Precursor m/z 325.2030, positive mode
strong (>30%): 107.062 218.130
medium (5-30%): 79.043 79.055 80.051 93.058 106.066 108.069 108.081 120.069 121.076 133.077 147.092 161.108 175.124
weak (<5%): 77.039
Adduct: [M+H]+
Candidate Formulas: C16H25FN4O2 (-1.3 ppm), C19H24N4O (+2.2 ppm), C18H29ClN2O (-3.4 ppm), C12H21FN10 (+7.0 ppm), C15H30ClFN2O2 (-7.0 ppm); 24 CHNOPSFCl formulas within 10 ppm
Formula: C19H24N4O
Fragments: 218.130 C12H16N3O+, 161.108 C10H13N2+, 108.069 C6H8N2+, 107.062 C6H7N2+, 106.066 C7H8N+
Smiles: CCc1ccnc(C(=O)NCC2CCN(c3ccncc3)CC2)c1
Instrument: Bruker timsTOF Pro 2
Collision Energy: 60 eV
Ccs: 188.6
